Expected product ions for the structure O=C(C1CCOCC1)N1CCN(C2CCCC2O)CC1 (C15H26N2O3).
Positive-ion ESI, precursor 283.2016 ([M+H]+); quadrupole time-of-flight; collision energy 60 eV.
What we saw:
| m/z | int [%] | Annotation |
| --- | --- | --- |
| 87.0919 | 100 | C4H11N2+ |
| 171.1497 | 39 | C9H19N2O+ |
| 85.0647 | 33 | C5H9O+ |
| 110.0964 | 32 | C7H12N+ |
| 153.1390 | 31 | C9H17N2+ |
| 125.1077 | 23 | C7H13N2+ |
| 67.0545 | 23 | C5H7+ |
| 82.0649 | 17 | C5H8N+ |
| 128.1080 | 17 | C7H14NO+ |
| 85.0761 | 16 | C4H9N2+ |
| 96.0809 | 13 | C6H10N+ |
| 83.0599 | 12 | C4H7N2+ |
